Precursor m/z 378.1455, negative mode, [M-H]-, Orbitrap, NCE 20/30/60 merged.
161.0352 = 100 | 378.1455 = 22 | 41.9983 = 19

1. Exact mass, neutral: 379.1532
2. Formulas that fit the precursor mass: C21H21N3O4 (-1.1 ppm), C15H22N7O3P (+1.6 ppm), C14H18FN9O3 (+2.9 ppm); 43 CHNOPSFCl formulas within 5 ppm
3. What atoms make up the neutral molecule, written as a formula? C21H21N3O4
4. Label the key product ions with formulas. 161.0352 C8H5N2O2-; 41.9983 CNO-
5. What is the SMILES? COc1cccc(C2(NC(=O)CCn3c(=O)[nH]c(=O)c4ccccc43)CC2)c1
